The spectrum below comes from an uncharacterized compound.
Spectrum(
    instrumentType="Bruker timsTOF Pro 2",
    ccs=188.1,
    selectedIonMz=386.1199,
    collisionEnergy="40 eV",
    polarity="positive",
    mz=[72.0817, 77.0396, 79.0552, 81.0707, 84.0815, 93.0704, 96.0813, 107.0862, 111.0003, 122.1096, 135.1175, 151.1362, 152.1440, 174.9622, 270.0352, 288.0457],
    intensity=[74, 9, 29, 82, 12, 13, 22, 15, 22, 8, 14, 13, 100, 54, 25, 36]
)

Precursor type [M+H]+; M(neutral) = 386.1199 - 1.0073 = 385.1126 Da.
Accurate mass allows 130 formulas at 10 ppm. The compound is C18H24ClNO4S (+3.0 ppm, 7 rings plus double bonds).
Fragment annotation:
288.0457 C12H15ClNO3S+, loss of C6H10O
270.0352 C12H13ClNO2S+, loss of C6H12O2
174.9622 C6H4ClO2S+, loss of C12H21NO2
152.1440 C10H18N+, loss of C8H7ClO4S
111.0003 C6H4Cl+, loss of C12H21NO4S
96.0813 C6H10N+, loss of C12H15ClO4S
81.0707 C6H9+, loss of C12H16ClNO4S
79.0552 C6H7+, loss of C12H18ClNO4S
72.0817 C4H10N+, loss of C14H15ClO4S
The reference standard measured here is 2-(4-chlorobenzenesulfonyl)-1-{7,7-dimethyl-6-oxa-9-azaspiro[4.5]decan-9-yl}ethan-1-one, C18H24ClNO4S, CC1(C)CN(C(=O)CS(=O)(=O)c2ccc(Cl)cc2)CC2(CCCC2)O1.
